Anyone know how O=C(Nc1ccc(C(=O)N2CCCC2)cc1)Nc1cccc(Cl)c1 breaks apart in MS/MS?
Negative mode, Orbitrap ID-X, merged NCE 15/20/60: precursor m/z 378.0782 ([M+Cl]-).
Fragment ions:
(126.011;0.28) [C6H5ClN-]
(189.103;1.00) [C11H13N2O-]
(342.101;0.82) [C18H17ClN3O2-]
(378.078;0.13)
